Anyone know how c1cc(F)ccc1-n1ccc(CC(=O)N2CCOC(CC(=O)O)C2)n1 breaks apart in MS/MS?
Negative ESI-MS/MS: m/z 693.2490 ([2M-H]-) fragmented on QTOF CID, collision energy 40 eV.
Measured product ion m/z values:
strong (>30%): 346.1211 144.0664
medium (5-30%): 175.0677 219.0571
